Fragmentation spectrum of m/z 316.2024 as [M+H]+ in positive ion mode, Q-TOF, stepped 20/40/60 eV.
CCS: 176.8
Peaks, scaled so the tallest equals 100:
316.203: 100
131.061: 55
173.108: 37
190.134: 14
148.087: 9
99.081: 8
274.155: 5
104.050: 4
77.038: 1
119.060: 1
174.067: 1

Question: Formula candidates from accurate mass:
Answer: C18H25N3O2 (+1.4 ppm), C8H23F2N9O2 (+2.7 ppm), C13H26ClN7 (+4.1 ppm), C15H29N3O2S (-9.3 ppm); 18 CHNOPSFCl formulas within 10 ppm
Question: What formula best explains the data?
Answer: C18H25N3O2
Question: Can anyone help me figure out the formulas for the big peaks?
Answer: 190.134 C11H16N3+; 173.108 C11H13N2+; 148.087 C8H10N3+; 131.061 C8H7N2+; 99.081 C6H11O+
Question: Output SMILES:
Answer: CC1OCCCC1C(=O)NCc1nc2ccccc2n1C(C)C
